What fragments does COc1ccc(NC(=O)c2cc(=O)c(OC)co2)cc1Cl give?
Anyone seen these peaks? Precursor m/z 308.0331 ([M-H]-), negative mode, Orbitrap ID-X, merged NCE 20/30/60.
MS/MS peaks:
82.0054|45; 110.0003|59
125.0238|100; 156.0216|2
167.9850|45; 169.0136|3
293.0091|41; 308.0329|61
